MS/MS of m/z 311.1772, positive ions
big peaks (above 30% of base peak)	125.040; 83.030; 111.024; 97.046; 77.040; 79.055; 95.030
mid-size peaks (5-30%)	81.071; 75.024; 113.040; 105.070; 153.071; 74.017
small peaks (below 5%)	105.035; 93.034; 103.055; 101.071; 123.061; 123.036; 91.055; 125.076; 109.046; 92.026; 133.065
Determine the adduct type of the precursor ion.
[M+H]+
Write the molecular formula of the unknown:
C16H23FN2O3
Determine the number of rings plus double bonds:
6
Proposed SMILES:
CC(COc1ccccc1F)NC(=O)NC1CCC(O)CC1
Instrument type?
Bruker timsTOF Pro 2
CE:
60 eV
CCS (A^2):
177.6
